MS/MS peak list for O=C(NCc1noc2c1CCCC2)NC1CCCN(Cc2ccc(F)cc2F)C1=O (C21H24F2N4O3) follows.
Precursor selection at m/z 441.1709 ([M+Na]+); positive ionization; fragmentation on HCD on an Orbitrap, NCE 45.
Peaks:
strong (>30%): 127.0351 [C7H5F2+] 261.0814 [C12H12F2N2NaO+] 263.0966 [C12H14F2N2NaO+] 289.0763
medium (5-30%): 202.0175
